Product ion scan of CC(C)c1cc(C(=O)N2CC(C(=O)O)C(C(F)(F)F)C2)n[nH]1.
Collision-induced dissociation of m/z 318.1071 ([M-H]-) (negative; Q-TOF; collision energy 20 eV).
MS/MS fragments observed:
134.0727 2
152.0828 61
214.0982 9
234.1042 48
254.1107 31
258.0879 8
274.1168 4
298.1002 12
318.1072 100
Collision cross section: 169.2
